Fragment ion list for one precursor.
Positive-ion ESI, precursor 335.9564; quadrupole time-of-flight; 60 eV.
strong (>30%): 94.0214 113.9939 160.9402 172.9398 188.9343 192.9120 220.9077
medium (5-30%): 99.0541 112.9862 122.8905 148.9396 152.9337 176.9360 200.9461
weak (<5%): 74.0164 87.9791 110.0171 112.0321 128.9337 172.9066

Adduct [M+H]+ -> M = 335.9564 - 1.0073 = 334.9491 Da
Elemental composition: C8H7BrFN5O2S, +1.0 ppm, RDBE 7.
How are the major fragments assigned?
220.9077 C6H3BrFOS+, loss of C2H5N5O
192.9120 C5H3BrFS+, loss of C3H5N5O2
172.9398 C6H3BrF+, loss of C2H5N5O2S
113.9939 C5H3FS+, loss of C3H5BrN5O2
94.0214 C6H3F+, loss of C2H5BrN5O2S
Product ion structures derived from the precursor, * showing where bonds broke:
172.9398 *c1ccc(Br)cc1F
94.0214 *c1ccc(*)c(F)c1
The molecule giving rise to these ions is Cn1nnc(NS(=O)(=O)c2ccc(Br)cc2F)n1 (C8H7BrFN5O2S).
